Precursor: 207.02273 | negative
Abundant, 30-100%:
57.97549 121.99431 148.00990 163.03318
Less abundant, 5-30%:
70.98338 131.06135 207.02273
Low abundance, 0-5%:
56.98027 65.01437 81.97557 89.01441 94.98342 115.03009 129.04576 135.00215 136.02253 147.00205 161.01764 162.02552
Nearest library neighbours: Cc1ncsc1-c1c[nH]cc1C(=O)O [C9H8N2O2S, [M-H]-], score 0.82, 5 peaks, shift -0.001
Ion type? [M-H]-
Neutral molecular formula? C9H8N2O2S
Annotated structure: O=C(O)c1c(C2CC2)nc2sccn12
Which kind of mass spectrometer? Orbitrap ID-X, MSn scans merged into one pseudo-MS2
Collision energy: NCE 15/20/40/60 merged
